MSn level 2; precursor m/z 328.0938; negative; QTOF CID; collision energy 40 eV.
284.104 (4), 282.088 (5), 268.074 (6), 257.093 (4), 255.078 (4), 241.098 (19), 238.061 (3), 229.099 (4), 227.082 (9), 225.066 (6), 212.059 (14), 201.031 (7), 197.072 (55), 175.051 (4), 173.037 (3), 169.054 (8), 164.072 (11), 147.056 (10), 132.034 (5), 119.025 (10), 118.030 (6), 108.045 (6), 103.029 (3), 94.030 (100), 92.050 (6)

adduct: [M-H]-
formula: C16H15N3O5
name: 2-{[4-(4-methoxypyridine-2-amido)phenyl]formamido}acetic acid
smiles: COc1ccnc(C(=O)Nc2ccc(C(=O)NCC(=O)O)cc2)c1
